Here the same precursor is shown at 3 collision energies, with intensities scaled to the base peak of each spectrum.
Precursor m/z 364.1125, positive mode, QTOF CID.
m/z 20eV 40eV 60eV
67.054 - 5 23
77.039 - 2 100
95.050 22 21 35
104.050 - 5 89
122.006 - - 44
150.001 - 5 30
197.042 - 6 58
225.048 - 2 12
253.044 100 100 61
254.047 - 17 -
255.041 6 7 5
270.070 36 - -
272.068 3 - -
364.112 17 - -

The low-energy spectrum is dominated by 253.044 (C14H9N2OS+), the high-energy spectrum by 77.039 (C6H5+).
Which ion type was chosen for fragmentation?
[M+H]+
Which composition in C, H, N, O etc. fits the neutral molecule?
C20H17N3O2S
What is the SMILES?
O=C(NCCc1ccco1)c1cn(-c2ccccc2)nc1-c1cccs1
Proposed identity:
N-[2-(furan-2-yl)ethyl]-1-phenyl-3-(thiophen-2-yl)-1H-pyrazole-4-carboxamide
